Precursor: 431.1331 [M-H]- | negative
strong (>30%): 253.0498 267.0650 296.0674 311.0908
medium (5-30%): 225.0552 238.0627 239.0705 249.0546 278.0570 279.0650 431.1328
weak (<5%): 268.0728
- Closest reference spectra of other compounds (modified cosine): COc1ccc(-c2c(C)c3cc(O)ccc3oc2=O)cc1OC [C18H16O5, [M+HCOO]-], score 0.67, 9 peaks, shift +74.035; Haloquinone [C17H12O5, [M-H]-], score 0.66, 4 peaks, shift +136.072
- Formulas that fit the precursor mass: C15H26F6O5S (-0.3 ppm), C16H28ClF3N4S2 (+1.8 ppm), C22H24O9 (-3.8 ppm), C23H22F2O6 (+4.5 ppm); 116 CHNOPSFCl formulas within 5 ppm
- Write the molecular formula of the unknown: C22H24O9
- Which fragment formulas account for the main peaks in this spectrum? 311.0908 C18H15O5-; 296.0674 C17H12O5-; 267.0650 C16H11O4-
- How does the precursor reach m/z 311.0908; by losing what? C4H8O4
- What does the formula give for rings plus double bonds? 11
- Molecule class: Benzenoids / Anthracenes
- Name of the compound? Homonataloin B
- SMILES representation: COc1c(O)ccc2c1C(=O)c1c(O)cc(C)cc1C2C1OC(CO)C(O)C(O)C1O
- Detected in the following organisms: Aloe jacksonii, Aloe speciosa, Aloe kedongensis and 23 more
- Which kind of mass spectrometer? Orbitrap ID-X, MSn scans merged into one pseudo-MS2
- Energy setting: stepped or merged NCE 15/20/40/60
